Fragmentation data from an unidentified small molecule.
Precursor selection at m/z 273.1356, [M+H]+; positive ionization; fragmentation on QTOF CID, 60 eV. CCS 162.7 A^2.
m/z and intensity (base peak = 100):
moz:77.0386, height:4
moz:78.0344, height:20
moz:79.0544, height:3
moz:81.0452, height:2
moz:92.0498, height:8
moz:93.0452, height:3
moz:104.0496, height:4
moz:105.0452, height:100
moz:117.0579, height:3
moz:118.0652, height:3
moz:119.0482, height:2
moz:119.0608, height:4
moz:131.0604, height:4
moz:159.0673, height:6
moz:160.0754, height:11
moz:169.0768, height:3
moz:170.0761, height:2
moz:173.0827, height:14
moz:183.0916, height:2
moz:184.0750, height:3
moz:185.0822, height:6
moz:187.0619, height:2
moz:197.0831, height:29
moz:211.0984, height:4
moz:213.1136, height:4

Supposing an [M+H]+ ion, M works out to 273.1356 - 1.0073 = 272.1283 Da.
Candidates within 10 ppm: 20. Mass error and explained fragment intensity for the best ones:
C11H17FN4O3 -0.5 ppm, 64%
C14H16N4O2 +3.7 ppm, 99%
C9H17ClN8 +6.8 ppm, 64%
C11H20N4O2S -8.7 ppm, 65%
C9H14F2N8 -9.6 ppm, 90%
With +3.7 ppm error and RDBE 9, C14H16N4O2 fits the fragments better than the alternatives.
Main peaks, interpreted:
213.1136 C12H13N4+, loss of C2H4O2
211.0984 C12H11N4+, loss of C2H6O2
197.0831 C11H9N4+, loss of C3H8O2
185.0822 C10H9N4+, loss of C4H8O2
173.0827 C9H9N4+, loss of C5H8O2
159.0673 C8H7N4+, loss of C6H10O2
119.0608 C7H7N2+, loss of C7H10N2O2
105.0452 C6H5N2+, loss of C8H12N2O2
78.0344 C5H4N+, loss of C9H13N3O2
Pretty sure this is COC(=O)C1CCc2nnc(-c3cccnc3)n2CC1 - formula checks out as C14H16N4O2.
